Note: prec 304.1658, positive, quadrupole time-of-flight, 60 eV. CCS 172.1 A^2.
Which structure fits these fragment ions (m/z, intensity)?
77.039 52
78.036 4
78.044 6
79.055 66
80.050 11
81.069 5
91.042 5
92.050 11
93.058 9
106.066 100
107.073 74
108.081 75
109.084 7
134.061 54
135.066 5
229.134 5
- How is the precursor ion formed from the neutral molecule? [M+H]+
- Uncharged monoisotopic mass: 303.1583
- Annotated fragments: 134.061 C8H8NO+, 108.081 C7H10N+, 107.073 C7H9N+, 106.066 C7H8N+, 92.050 C6H6N+, 80.050 C5H6N+, 79.055 C6H7+, 77.039 C6H5+
- What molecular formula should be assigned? C16H21N3O3
- In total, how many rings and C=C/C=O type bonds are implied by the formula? 8
- Proposed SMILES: Cc1cncc(C)c1C(=O)N1CC2COCCC2(C(N)=O)C1
